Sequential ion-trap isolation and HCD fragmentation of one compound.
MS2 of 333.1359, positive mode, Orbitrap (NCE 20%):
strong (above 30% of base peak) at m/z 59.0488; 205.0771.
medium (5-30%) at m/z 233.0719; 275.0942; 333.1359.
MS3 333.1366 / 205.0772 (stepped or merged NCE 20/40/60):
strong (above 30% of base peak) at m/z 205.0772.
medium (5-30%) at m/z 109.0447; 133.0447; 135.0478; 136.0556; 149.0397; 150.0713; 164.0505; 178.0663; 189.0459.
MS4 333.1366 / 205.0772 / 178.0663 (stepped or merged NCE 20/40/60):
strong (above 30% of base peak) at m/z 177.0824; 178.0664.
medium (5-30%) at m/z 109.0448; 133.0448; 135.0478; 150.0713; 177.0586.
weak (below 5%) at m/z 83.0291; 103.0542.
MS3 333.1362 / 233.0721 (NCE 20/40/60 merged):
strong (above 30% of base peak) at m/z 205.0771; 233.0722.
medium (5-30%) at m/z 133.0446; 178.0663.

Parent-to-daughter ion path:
C16H18FN4O3+, minus C5H8N2O2 gives C11H10FN2O+, minus CHN gives C10H9FNO+
C16H18FN4O3+, minus C4H8N2O gives C12H10FN2O2+
Note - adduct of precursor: [M+H]+. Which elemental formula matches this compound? C16H17FN4O3. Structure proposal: COC(C)c1noc(COc2ccc(F)cc2-c2ccnn2C)n1.
